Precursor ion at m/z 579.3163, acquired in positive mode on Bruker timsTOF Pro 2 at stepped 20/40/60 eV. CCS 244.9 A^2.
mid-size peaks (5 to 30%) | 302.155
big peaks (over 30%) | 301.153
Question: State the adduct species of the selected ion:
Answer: [2M+Na]+
Question: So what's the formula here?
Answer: C15H22N2O3
Question: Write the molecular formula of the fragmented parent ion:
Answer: C30H44N4NaO6+
